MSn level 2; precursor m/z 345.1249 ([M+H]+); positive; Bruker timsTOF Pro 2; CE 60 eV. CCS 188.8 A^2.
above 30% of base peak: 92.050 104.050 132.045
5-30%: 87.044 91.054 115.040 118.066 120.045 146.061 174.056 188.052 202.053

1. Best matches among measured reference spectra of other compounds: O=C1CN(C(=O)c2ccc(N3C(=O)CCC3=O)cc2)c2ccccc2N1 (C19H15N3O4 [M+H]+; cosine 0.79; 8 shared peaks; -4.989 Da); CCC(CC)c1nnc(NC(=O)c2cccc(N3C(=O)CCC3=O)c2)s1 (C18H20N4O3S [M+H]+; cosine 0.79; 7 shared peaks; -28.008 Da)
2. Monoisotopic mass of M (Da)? 344.1172
3. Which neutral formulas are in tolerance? C18H17FN2O4 (+1.1 ppm), C12H26FN2O2PS2 (+5.5 ppm), C8H19Cl2FN10 (+6.1 ppm); 81 CHNOPSFCl formulas within 10 ppm
4. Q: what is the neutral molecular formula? C18H17FN2O4
5. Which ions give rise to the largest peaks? 120.045 C7H6NO+; 104.050 C7H6N+; 92.050 C6H6N+
6. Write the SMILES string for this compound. COC(=O)CCC(=O)Nc1cccc(C(=O)Nc2cccc(F)c2)c1
7. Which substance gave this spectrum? methyl 3-({3-[(3-fluorophenyl)carbamoyl]phenyl}carbamoyl)propanoate
